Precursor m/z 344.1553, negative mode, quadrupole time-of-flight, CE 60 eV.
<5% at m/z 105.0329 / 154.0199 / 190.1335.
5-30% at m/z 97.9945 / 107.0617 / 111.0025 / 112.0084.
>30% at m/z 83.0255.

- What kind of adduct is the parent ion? [M-H]-
- Which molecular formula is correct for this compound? C17H23N5OS
- Assign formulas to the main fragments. 112.0084 C4H4N2S-; 111.0025 C4H3N2S-; 107.0617 C6H7N2-; 97.9945 C3H2N2S-
- Predicted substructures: amide; tertiary amine; pyridine; pyrrolidine; thiazole
- Elucidated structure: CC(=O)Nc1nc(CN2CCC(CNc3cc(C)ccn3)C2)cs1
